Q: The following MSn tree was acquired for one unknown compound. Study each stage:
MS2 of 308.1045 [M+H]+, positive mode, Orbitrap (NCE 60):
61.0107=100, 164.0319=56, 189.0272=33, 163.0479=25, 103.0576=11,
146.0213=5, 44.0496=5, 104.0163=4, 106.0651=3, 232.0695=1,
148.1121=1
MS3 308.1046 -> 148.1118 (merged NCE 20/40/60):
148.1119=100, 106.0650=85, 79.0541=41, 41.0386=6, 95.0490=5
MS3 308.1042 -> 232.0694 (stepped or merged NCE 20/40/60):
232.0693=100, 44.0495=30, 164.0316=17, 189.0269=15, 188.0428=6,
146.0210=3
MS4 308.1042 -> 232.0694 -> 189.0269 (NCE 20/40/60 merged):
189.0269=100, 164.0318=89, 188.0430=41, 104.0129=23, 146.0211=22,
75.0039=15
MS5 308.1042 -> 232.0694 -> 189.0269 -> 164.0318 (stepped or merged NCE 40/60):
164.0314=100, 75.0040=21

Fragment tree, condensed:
C12H17F3N3OS+ -(C3H8S)-> C9H9F3N3O+ -(C2H5N)-> C7H4F3N2O+
Question: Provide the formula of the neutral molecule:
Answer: C12H16F3N3OS
Question: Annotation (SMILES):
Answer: CC(C)SCCNC(=O)Nc1cc(C(F)(F)F)ccn1
Question: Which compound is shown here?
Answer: 3-[2-(propan-2-ylsulfanyl)ethyl]-1-[4-(trifluoromethyl)pyridin-2-yl]urea
